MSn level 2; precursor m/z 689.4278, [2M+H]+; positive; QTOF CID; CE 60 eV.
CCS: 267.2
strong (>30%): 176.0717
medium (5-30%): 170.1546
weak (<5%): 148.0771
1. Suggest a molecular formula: C20H28N2O3
2. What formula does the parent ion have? C40H57N4O6+
3. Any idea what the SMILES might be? CC(NC(=O)CC1CCC(C)(C)CC1)c1ccc2c(c1)NC(=O)CO2
4. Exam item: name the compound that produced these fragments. 2-(4,4-dimethylcyclohexyl)-N-[1-(3-oxo-3,4-dihydro-2H-1,4-benzoxazin-6-yl)ethyl]acetamide
